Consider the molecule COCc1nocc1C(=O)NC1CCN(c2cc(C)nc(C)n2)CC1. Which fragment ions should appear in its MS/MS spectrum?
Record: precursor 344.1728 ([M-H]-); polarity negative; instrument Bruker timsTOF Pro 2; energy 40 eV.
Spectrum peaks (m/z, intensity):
#Ion m/z|rel_int|label
188.1197|1.00|C11H14N3-
229.1442|0.11|
148.0892|0.08|C8H10N3-
121.0771|0.06|C7H9N2-
134.0708|0.04|C7H8N3-
122.0758|0.02|
229.1533|0.02|
122.0737|0.02|C6H8N3-
CCS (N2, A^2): 192.7
